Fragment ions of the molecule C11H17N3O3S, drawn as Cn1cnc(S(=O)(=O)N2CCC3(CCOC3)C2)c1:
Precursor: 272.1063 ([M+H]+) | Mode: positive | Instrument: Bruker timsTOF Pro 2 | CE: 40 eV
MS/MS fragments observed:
strong (>30%): 145.008
medium (5-30%): 96.082 82.065 174.032 101.017 81.045 80.050 83.061 108.080 163.016
weak (<5%): 110.074 97.065 110.099 97.090 82.054 74.005 147.025 272.104 126.092
